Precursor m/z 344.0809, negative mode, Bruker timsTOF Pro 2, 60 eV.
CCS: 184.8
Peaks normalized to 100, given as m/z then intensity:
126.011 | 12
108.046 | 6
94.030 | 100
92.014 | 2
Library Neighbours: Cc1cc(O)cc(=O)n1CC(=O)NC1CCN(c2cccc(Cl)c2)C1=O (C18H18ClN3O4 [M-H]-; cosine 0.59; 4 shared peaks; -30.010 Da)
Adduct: [M-H]-
Candidate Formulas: C17H16ClN3O3 (+0.5 ppm), C13H17FN3O5P (-2.3 ppm), C13H11F4N5O2 (+9.5 ppm); 83 CHNOPSFCl formulas within 10 ppm
Formula: C17H16ClN3O3
Smiles: O=C(Cn1ccccc1=O)NC1CCN(c2cccc(Cl)c2)C1=O
